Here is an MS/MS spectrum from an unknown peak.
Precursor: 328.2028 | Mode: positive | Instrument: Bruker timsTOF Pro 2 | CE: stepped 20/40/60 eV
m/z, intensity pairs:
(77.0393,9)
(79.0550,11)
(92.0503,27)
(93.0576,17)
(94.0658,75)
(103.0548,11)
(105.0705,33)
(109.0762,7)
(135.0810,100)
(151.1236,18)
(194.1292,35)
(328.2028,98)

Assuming [M+H]+, what neutral mass results? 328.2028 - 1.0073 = 327.1955 Da.
28 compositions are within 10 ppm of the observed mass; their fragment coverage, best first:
C16H26FN3O3 -0.9 ppm, 100%
C19H25N3O2 +2.6 ppm, 100%
C14H26ClN7 +5.2 ppm, 100%
C12H22FN9O +7.3 ppm, 100%
Explained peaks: C19H25N3O2 ties C14H26ClN7. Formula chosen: C19H25N3O2 (+2.6 ppm, RDBE 9).
Product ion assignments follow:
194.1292 C10H16N3O+, loss of C9H10O
151.1236 C9H15N2+, loss of C10H11NO2
135.0810 C9H11O+, loss of C10H15N3O
105.0705 C8H9+, loss of C11H17N3O2
94.0658 C6H8N+, loss of C13H18N2O2
93.0576 C6H7N+, loss of C13H19N2O2
92.0503 C6H6N+, loss of C13H20N2O2
Explained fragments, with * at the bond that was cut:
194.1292 *NC(=O)N(Cc1cccnc1)C(C)C
151.1236 *N(Cc1cccnc1)C(C)C
135.0810 *C(C)c1ccccc1OC
105.0705 *c1ccccc1C(*)C
The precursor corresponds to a C19H25N3O2 species with structure c1(CN(C(=O)NC(C)c2ccccc2OC)C(C)C)cccnc1.
